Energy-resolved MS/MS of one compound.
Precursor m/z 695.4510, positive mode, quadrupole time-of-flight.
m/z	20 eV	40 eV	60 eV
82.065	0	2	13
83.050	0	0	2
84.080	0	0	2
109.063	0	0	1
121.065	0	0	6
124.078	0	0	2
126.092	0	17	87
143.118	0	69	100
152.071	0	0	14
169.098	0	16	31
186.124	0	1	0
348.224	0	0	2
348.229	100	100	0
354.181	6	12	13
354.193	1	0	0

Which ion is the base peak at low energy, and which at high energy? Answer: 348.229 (C19H30N3O3+) and 143.118 (C7H15N2O+), respectively.
Which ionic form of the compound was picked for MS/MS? [2M+H]+. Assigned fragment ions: 348.229 C19H30N3O3+, 169.098 C8H13N2O2+, 152.071 C8H10NO2+, 143.118 C7H15N2O+, 126.092 C7H12NO+, 82.065 C5H8N+. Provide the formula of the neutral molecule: C19H29N3O3. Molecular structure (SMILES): COc1ccc(CCC(C)NC(=O)N2CCC(CC(N)=O)CC2)cc1.
